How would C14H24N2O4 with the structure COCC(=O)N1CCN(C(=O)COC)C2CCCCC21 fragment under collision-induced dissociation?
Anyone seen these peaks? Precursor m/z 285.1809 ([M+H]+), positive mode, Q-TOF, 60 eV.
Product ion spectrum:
#m/e height
77.0393 29.7
79.0548 100.0
81.0703 75.0
94.0657 28.7
108.0811 33.1
110.0972 26.1
116.0712 83.0
124.1124 17.9
CCS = 161.3
